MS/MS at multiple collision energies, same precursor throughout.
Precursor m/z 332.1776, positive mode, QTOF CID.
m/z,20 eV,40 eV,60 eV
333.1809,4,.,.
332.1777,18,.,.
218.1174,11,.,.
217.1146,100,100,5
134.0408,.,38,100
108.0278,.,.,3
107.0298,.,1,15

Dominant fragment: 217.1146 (C13H14FN2+) at low energy, 134.0408 (C8H5FN+) at high energy.
How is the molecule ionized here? [M+H]+. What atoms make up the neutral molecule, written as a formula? C18H22FN3O2. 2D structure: N#Cc1ccc(CN2CCCCC2C(=O)N2CCOCC2)cc1F.
